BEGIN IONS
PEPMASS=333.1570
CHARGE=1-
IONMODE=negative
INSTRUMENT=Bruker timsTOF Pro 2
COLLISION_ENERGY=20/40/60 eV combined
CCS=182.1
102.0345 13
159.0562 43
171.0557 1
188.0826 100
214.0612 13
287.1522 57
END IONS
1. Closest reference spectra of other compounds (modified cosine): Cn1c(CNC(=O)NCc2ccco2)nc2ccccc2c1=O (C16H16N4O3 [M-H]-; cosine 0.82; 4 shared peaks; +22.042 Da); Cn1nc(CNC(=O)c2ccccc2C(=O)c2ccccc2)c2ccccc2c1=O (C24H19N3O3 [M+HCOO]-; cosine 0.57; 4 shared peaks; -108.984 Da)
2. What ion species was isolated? [M+HCOO]-
3. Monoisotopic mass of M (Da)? 288.1586
4. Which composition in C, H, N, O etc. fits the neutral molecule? C15H20N4O2
5. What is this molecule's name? 3-tert-butyl-1-[(3-methyl-4-oxo-3,4-dihydroquinazolin-2-yl)methyl]urea
6. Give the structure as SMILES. Cn1c(CNC(=O)NC(C)(C)C)nc2ccccc2c1=O
